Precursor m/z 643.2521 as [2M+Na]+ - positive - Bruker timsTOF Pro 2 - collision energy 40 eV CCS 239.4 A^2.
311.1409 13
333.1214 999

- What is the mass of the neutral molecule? 310.1317
- Which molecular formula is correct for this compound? C18H18N2O3
- Which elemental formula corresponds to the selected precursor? C36H36N4NaO6+
